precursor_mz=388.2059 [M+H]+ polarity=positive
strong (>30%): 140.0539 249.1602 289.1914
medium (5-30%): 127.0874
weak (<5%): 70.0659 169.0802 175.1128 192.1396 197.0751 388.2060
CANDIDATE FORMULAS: C21H26F5N (+0.2 ppm), C13H31ClFN7OS (+0.7 ppm), C21H29N3O2S (+1.5 ppm), C18H27F6NO (-2.7 ppm), C12H29N5O9 (+5.4 ppm); 70 CHNOPSFCl formulas within 10 ppm
FORMULA: C21H29N3O2S
FRAGMENTS: 289.1914 C17H25N2O2+; 249.1602 C14H21N2O2+; 175.1128 C12H15O+; 140.0539 C7H10NS+; 127.0874 C6H11N2O+
SMILES: CCOc1ccc(C2CCCN2C(=O)CNC(C)(C)c2ncc(C)s2)cc1
INSTRUMENT: Bruker timsTOF Pro 2
COLLISION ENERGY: 20 eV
CCS: 194.4
